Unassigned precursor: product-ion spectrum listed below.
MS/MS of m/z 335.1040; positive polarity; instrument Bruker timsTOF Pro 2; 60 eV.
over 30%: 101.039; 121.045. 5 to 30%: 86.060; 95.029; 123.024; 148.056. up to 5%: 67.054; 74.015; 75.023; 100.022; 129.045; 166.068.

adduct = [M+H]+
formula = C16H15FN2O5
smiles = O=C(O)C1COCCN1C(=O)Cc1coc(-c2ccc(F)cc2)n1
name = 4-{2-[2-(4-fluorophenyl)-1,3-oxazol-4-yl]acetyl}morpholine-3-carboxylic acid
